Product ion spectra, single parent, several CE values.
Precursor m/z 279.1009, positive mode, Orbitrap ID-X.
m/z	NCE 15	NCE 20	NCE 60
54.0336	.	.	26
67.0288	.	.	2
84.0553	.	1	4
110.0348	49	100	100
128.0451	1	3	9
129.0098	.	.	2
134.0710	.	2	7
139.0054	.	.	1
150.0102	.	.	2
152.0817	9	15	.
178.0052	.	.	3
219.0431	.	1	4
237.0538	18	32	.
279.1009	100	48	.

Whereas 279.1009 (C13H16ClN4O+) is the most intense fragment under gentle conditions, 110.0348 (C4H4N3O+) prevails under harsh ones.
Ion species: [M+H]+. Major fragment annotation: 237.0538 C10H10ClN4O+; 152.0817 C7H10N3O+; 110.0348 C4H4N3O+. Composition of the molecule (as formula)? C13H15ClN4O. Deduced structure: CC(C)n1ncc(C(=O)Nc2ccc(Cl)cc2)c1N.
